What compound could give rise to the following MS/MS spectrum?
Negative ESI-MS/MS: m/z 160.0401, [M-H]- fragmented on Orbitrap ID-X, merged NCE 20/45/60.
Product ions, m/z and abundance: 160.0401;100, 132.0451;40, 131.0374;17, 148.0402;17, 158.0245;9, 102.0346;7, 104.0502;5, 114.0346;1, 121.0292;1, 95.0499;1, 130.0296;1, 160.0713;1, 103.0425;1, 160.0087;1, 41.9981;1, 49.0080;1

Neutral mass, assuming [M-H]-: 160.0401 + 1.0073 = 161.0474 Da.
2 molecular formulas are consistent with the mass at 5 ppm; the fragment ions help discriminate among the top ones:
C9H7NO2 -1.9 ppm, 99%
C4H8ClN5 +3.4 ppm, 1%
Anyone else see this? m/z 132.0451 fits C8H6NO- from C9H7NO2 but nothing from C4H8ClN5.
Result: C9H7NO2 explains the most MS/MS signal at -1.9 ppm, RDBE 7.
MS2 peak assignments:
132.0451 C8H6NO-, loss of carbon monoxide (CO)
131.0374 C8H5NO-, loss of CHO
104.0502 C7H6N-, loss of C2O2
102.0346 C7H4N-, loss of C2H2O2
Substructures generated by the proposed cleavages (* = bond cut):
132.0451 *c1c[nH]c2cccc(O)c12
131.0374 *c1c[nH]c2cccc(O)c12
What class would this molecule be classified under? Indoles and derivatives / Hydroxyindoles
Which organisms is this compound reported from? Arabidopsis thaliana
Identified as 4-hydroxy-1H-indole-3-carbaldehyde (C9H7NO2); SMILES: O=Cc1c[nH]c2cccc(O)c12
